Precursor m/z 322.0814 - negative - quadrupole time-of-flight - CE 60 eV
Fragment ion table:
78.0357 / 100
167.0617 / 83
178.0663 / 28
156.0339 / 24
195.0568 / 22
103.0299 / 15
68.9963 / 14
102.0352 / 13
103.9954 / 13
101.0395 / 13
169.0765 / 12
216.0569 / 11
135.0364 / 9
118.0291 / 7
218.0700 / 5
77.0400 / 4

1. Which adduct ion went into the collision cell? [M-H]-
2. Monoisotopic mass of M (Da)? 323.0882
3. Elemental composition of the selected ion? C15H11F3N3O2-
4. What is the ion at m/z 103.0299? C6H3N2-
5. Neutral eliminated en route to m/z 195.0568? C3H4F3NO
6. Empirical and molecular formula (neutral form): C15H12F3N3O2
7. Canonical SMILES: O=C(Nc1ccccc1C(=O)NCC(F)(F)F)c1ccncc1
